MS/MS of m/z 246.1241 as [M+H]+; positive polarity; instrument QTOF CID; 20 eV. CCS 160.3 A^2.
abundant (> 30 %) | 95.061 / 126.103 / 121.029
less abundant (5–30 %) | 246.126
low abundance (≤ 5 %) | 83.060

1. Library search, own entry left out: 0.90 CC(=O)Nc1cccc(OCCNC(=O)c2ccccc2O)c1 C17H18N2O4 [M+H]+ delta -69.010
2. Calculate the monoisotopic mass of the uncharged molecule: 245.1164
3. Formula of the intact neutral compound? C13H15N3O2
4. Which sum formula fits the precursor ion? C13H16N3O2+
5. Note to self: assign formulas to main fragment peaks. 126.103 C6H12N3+; 121.029 C7H5O2+; 95.061 C5H7N2+
6. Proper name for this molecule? 2-hydroxy-N-methyl-N-[(1-methyl-1H-pyrazol-4-yl)methyl]benzamide
7. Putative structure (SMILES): c1c(CN(C)C(=O)c2ccccc2O)cnn1C
